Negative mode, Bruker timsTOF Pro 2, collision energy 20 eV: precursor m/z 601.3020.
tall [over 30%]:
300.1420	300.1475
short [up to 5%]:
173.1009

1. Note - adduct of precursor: [2M-H]-
2. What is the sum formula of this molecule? C15H19N5O2
3. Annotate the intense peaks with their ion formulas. 300.1475 C15H18N5O2-
